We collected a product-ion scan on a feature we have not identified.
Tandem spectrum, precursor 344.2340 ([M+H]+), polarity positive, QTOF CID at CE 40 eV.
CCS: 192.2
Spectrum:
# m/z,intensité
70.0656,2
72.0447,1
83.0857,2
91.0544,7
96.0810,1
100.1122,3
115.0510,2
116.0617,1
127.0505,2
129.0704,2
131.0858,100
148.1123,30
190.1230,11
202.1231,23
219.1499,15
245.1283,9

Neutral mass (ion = [M+H]+): 344.2340 - 1.0073 = 343.2267 Da.
Filtering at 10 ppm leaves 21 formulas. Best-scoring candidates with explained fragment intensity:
C13H29N9S +0.2 ppm, 68%
C20H29N3O2 +2.2 ppm, 94%
C13H26FN9O +6.7 ppm, 81%
C25H29N -9.5 ppm, 69%
C16H25N9 +10.0 ppm, 69%
We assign C20H29N3O2, which fits the MS/MS peaks best (+2.2 ppm; RDBE = 8).
Working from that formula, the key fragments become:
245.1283 C14H17N2O2+, loss of C6H13N
219.1499 C13H19N2O+, loss of C7H11NO
202.1231 C13H16NO+, loss of C7H14N2O
190.1230 C12H16NO+, loss of C8H14N2O
148.1123 C10H14N+, loss of C10H16N2O2
131.0858 C10H11+, loss of C10H19N3O2
91.0544 C7H7+, loss of C13H23N3O2; benzyl/tropylium
Each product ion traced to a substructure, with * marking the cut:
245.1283 *C(=O)NCCC(=O)N1CCCC1c1ccccc1
219.1499 *NCCC(=O)N1CCCC1c1ccccc1
202.1231 *CCC(=O)N1CCCC1c1ccccc1
190.1230 *CC(=O)N1CCCC1c1ccccc1
ID: O=C(NCCC(=O)N1CCCC1c1ccccc1)NC1CCCCC1  FORMULA: C20H29N3O2
